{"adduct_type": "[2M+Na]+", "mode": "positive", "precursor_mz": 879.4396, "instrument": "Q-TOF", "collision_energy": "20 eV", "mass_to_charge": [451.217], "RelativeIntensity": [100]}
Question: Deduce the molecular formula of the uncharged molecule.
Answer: C23H32N4O2S
